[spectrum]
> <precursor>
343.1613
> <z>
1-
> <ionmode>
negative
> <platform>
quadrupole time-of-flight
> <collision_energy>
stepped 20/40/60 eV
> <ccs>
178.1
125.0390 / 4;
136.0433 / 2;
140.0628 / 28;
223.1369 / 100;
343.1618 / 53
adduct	[M-H]-
formula	C15H25FN4O2S
smiles	CCCCS(=O)(=O)N1CCC(CNc2ncnc(CC)c2F)C1
